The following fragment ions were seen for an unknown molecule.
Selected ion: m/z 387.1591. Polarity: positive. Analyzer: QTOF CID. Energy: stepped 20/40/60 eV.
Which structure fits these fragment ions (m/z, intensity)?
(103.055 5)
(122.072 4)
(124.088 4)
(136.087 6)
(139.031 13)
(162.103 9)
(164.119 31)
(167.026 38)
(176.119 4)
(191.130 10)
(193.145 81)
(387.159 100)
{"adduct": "[M+H]+", "formula": "C20H23ClN4O2", "smiles": "O=C(Cc1cc(Cl)cc2c1OCC2)N1CCCC(c2n[nH]c(C3CC3)n2)C1"}
